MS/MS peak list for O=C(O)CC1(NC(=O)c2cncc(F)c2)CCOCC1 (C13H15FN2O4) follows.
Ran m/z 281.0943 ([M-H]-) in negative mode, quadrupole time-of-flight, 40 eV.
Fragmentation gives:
76.0198, 74 [C5H2N-]; 96.0258, 645 [C5H3FN-]; 111.0452, 69 [C6H7O2-]; 138.0344, 50; 139.0311, 999 [C6H4FN2O-]; 176.0397, 21 [C9H5FN2O-]; 191.0622, 218 [C10H8FN2O-]
